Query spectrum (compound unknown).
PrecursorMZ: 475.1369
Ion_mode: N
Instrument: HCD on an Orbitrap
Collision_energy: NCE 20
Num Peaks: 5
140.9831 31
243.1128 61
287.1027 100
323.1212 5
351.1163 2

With [M-H]- as the ion type, we get M = 475.1369 + 1.0073 = 476.1442.
Taking C23H28N2O5S2 from the 185 candidates at 5 ppm (+0.4 ppm error, RDBE 11).
Explained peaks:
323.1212 C19H19N2OS-, loss of C4H8O4S
287.1027 C15H15N2O4-, loss of C8H12OS2
243.1128 C14H15N2O2-, loss of C9H12O3S2
Which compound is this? Temocapril, C23H28N2O5S2, SMILES CCOC(=O)C(CCc1ccccc1)NC1CSC(c2cccs2)CN(CC(=O)O)C1=O.
Ontology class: Amino acids, peptides, and analogues
